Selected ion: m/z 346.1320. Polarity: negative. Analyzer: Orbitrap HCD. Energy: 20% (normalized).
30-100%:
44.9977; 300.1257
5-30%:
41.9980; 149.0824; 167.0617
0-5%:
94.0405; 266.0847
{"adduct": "[M+HCOO]-", "formula": "C15H16FN5O", "neutral_losses": "CH2O2 (formic acid from the adduct) to 300.1257", "groups": "urea, benzene ring, aryl fluoride", "smiles": "O=C(NCc1ccc(F)cc1)NC1CN(c2cnccn2)C1"}
